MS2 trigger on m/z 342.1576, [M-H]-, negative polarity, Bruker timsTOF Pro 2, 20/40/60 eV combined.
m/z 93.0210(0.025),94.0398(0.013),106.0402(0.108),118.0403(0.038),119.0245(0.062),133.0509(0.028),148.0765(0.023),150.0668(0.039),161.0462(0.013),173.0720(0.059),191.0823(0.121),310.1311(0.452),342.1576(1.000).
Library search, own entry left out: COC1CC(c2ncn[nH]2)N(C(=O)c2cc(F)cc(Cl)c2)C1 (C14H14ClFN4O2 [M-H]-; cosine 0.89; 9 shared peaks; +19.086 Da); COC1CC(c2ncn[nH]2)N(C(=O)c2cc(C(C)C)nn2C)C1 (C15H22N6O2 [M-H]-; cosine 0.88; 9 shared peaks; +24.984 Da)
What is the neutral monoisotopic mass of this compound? 343.1644
Provide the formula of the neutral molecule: C17H21N5O3
Major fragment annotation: 310.1311 C16H16N5O2-; 191.0823 C10H11N2O2-; 106.0402 C5H4N3-
Which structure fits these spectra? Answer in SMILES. COC1CC(c2ncn[nH]2)N(C(=O)c2ccnc(OC3CCC3)c2)C1
